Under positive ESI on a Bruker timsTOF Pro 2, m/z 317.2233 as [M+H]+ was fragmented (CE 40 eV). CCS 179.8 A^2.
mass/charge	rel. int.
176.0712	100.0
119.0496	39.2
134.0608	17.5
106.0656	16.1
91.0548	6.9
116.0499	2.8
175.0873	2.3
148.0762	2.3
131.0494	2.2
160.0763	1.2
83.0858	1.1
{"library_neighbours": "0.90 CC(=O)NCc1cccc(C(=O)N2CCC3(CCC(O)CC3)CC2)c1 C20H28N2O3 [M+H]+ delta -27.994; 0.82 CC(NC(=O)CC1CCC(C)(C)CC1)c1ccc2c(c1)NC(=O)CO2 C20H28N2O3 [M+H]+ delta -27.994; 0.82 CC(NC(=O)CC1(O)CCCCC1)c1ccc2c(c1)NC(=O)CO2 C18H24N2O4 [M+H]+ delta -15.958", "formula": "C19H28N2O2", "fragments": "176.0712 C10H10NO2+; 134.0608 C8H8NO+; 119.0496 C8H7O+; 106.0656 C7H8N+; 91.0548 C7H7+", "smiles": "N(C(=O)c1cccc(CNC(C)=O)c1)(C(C)C)C1CC(C)(C)C1"}
